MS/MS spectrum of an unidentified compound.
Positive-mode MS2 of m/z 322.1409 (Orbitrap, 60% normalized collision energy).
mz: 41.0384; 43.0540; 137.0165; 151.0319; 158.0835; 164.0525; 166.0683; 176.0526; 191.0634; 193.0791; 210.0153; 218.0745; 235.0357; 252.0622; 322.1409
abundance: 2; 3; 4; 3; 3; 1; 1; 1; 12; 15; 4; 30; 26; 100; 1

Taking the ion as [M+H]+, the neutral mass is 322.1409 - 1.0073 = 321.1336 Da.
Neutral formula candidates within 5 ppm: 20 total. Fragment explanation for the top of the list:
C10H22F3N3O3S +0.7 ppm, 81%
C16H23N3S2 +0.9 ppm, 100%
C15H25ClFNOS +2.1 ppm, 97%
With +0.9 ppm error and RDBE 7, C16H23N3S2 fits the fragments better than the alternatives.
Formulas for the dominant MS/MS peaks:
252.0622 C11H14N3S2+, loss of C5H10
235.0357 C11H11N2S2+, loss of C5H13N
218.0745 C11H12N3S+, loss of C5H12S
210.0153 C8H8N3S2+, loss of C8H16
43.0540 C3H7+, loss of C13H17N3S2
Identified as Nc1nc(SCCC(C)C)nc2sc3c(c12)CCC(C)C3 (molecular formula C16H23N3S2).
Without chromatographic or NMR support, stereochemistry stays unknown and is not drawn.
